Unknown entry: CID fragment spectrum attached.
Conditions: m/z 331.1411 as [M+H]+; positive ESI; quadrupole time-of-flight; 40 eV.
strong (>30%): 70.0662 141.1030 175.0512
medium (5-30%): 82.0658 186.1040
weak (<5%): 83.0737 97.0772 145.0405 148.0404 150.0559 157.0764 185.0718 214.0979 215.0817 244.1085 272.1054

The [M+H]+ assignment implies a neutral mass of 331.1411 - 1.0073 = 330.1338 Da.
10 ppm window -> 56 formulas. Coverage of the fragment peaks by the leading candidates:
C14H23N2O5P -1.9 ppm, 98%
C16H18N4O4 +3.1 ppm, 100%
C10H19N8O3P +6.2 ppm, 100%
Tie-break: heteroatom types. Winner C16H18N4O4 (+3.1 ppm, RDBE 10); runner-up C10H19N8O3P needs more element kinds.
Diagnostic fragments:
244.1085 C13H14N3O2+, loss of C3H5NO2
215.0817 C12H11N2O2+, loss of C4H8N2O2
214.0979 C12H12N3O+, loss of C4H7NO3
186.1040 C11H12N3+, loss of C5H7NO4
175.0512 C9H7N2O2+, loss of C7H12N2O2
141.1030 C7H13N2O+, loss of C9H6N2O3
97.0772 C5H9N2+, loss of C11H10N2O4
82.0658 C5H8N+, loss of C11H11N3O4
70.0662 C4H8N+, loss of C12H11N3O4; pyrrolinium (proline/pyrrolidine immonium)
Portions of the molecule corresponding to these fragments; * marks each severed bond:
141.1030 *CN1CCCC1C(=O)NC
82.0658 *CN1CCCC1*
70.0662 *C1CCCN1*
ID: CNC(=O)C1CCCN1Cc1nc(-c2ccc3c(c2)OCO3)no1  FORMULA: C16H18N4O4
